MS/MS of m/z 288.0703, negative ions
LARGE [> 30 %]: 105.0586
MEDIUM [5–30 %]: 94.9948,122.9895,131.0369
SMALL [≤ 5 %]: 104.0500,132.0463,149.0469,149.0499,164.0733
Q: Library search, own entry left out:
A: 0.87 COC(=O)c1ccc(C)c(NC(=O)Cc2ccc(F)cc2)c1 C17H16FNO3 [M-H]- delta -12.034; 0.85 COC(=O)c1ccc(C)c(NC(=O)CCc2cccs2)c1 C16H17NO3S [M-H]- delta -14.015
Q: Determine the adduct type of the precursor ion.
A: [M-H]-
Q: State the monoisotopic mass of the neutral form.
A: 289.0773
Q: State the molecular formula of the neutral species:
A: C15H15NO3S
Q: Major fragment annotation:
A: 131.0369 C8H5NO-; 122.9895 C6H3OS-; 105.0586 C7H7N-; 94.9948 C5H3S-
Q: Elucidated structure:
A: COC(=O)c1ccc(C)c(NC(=O)Cc2ccsc2)c1
Q: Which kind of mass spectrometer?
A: Bruker timsTOF Pro 2
Q: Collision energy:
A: 60 eV
Q: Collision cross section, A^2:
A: 171.9
